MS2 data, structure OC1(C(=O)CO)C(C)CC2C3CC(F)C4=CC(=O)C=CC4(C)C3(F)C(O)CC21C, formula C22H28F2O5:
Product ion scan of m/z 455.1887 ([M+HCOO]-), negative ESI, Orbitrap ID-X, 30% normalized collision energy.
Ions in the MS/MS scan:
major, over 30%: m/z 379.171 [C21H25F2O4-]
moderate, 5 to 30%: m/z 305.117 325.123 328.110 343.134 363.140
minor, up to 5%: m/z 44.998 290.093
